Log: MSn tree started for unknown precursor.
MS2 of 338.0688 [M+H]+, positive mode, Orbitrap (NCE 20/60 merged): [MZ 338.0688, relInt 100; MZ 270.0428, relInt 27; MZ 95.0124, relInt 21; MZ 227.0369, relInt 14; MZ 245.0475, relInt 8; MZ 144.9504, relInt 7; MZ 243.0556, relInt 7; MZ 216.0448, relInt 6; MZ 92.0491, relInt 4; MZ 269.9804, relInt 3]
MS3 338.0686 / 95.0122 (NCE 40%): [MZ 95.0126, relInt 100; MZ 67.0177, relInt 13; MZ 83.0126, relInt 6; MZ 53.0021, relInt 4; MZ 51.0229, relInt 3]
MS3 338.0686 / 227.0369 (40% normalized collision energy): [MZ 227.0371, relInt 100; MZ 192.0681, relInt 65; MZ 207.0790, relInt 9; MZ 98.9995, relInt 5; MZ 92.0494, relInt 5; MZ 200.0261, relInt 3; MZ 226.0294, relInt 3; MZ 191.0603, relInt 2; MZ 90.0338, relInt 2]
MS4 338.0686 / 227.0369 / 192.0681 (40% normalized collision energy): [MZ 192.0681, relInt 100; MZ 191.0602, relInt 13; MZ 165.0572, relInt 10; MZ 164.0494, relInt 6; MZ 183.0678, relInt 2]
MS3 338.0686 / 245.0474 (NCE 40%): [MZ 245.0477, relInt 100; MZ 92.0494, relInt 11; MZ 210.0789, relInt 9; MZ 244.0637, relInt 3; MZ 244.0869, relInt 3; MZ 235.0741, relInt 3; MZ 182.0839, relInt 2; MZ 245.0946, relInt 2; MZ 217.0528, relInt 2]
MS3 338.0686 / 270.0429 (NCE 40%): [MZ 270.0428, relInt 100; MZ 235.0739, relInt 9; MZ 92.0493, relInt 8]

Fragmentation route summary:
C18H13ClN3O2+, minus C13H10ClN3 gives C5H3O2+
C18H13ClN3O2+, minus C5H5NO2 gives C13H8ClN2+, minus Cl gives C13H8N2+
C18H13ClN3O2+, minus C4H4O gives C14H9ClN3O+
Formula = C18H12ClN3O2
Smiles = O=C(Nc1ccc(Cl)c(-c2nc3ccccc3[nH]2)c1)c1ccco1
